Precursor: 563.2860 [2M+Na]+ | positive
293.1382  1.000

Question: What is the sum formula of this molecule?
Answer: C15H18N4O
Question: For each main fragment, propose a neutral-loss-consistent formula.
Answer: 293.1382 C15H18N4NaO+
Question: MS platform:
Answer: Bruker timsTOF Pro 2
Question: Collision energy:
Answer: stepped 20/40/60 eV
Question: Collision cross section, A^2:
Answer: 249.9
